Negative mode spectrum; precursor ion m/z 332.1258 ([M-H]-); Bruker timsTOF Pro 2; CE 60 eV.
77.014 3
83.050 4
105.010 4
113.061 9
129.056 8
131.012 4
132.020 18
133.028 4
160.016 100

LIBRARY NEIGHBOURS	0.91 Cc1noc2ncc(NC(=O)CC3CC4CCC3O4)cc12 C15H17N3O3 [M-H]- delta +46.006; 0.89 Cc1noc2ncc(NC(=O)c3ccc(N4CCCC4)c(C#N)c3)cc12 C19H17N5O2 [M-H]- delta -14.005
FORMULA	C16H19N3O5
PRECURSOR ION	C16H18N3O5-
RDBE	9
SMILES	CCOC(=O)C1(C(=O)Nc2cnc3onc(C)c3c2)CCOCC1
NAME	ethyl 4-({3-methyl-[1,2]oxazolo[5,4-b]pyridin-5-yl}carbamoyl)oxane-4-carboxylate
